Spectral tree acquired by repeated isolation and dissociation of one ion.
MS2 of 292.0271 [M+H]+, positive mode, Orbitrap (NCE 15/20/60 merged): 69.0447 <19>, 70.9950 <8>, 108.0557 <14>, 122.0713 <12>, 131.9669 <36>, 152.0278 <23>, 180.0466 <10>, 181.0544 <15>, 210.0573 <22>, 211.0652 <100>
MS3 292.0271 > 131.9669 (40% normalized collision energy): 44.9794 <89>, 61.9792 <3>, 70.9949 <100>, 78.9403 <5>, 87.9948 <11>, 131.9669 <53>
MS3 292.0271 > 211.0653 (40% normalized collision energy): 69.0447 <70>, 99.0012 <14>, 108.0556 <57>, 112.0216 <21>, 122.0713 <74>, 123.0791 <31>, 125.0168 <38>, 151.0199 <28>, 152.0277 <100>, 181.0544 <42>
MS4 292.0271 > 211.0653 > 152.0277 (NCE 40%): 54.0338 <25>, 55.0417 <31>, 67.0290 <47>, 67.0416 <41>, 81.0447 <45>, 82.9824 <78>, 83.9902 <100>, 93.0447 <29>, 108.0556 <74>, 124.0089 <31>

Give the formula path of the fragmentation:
C8H11ClN5O3S+ -(C4H8N4O3)-> C4H3ClNS+
C8H11ClN5O3S+ -(ClNO2)-> C8H11N4OS+ -(C2H5NO)-> C6H6N3S+
{"formula": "C8H10ClN5O3S", "name": "Thiamethoxam", "smiles": "C1(=N[N+](=O)[O-])N(C)COCN1Cc1cnc(Cl)s1"}
